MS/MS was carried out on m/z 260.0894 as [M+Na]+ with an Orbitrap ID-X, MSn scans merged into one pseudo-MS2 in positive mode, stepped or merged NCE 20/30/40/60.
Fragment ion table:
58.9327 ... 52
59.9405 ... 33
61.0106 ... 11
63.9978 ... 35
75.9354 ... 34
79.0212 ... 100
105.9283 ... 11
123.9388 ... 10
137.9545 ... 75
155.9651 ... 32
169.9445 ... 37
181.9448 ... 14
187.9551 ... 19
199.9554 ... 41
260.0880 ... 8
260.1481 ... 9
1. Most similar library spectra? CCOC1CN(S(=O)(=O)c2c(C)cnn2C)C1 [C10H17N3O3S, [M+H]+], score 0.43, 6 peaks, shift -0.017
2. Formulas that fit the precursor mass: C12H15NO4 (+0.3 ppm), C7H16ClN5O2 (+3.9 ppm), C9H16FNO5 (-4.5 ppm); 5 CHNOPSFCl formulas within 5 ppm
3. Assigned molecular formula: C12H15NO4
4. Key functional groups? ester, amide, methoxy, benzene ring
5. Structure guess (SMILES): c1(OCC)cc(NC(C)=O)ccc1C(=O)OC
6. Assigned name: Ethopabate
